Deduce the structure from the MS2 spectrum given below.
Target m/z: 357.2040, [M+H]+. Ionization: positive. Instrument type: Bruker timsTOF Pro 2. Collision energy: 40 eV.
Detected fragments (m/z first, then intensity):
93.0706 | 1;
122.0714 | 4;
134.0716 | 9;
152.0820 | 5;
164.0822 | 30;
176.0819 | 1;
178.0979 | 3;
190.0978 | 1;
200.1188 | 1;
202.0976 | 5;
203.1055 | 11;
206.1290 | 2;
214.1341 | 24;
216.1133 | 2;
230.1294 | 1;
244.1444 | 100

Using [M+H]+, the arithmetic 357.2040 - 1.0073 gives 356.1967 Da for M.
Taking C18H24N6O2 from the 49 candidates at 10 ppm (+1.8 ppm error, RDBE 10).
Going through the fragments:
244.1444 C14H18N3O+, loss of C4H7N3O
214.1341 C13H16N3+, loss of C5H9N3O2
202.0976 C11H12N3O+, loss of C7H13N3O
164.0822 C8H10N3O+, loss of C10H15N3O
152.0820 C7H10N3O+, loss of C11H15N3O
134.0716 C7H8N3+, loss of C11H17N3O2
122.0714 C6H8N3+, loss of C12H17N3O2
Fragment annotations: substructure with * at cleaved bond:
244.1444 *C1C(C2CC2)CCN1c1ncc2c(n1)CCOC2
202.0976 *C1CCN(c2ncc3c(n2)CCOC3)C1*
164.0822 *CN(*)c1ncc2c(n1)CCOC2
Best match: CCn1c(C2C(C3CC3)CCN2c2ncc3c(n2)CCOC3)n[nH]c1=O [C18H24N6O2]
